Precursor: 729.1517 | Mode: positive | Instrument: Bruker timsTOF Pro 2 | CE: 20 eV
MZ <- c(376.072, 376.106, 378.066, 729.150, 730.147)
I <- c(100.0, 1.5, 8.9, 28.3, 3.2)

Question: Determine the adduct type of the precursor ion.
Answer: [2M+Na]+
Question: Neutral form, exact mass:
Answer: 353.0810
Question: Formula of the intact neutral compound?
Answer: C15H17Cl2N5O
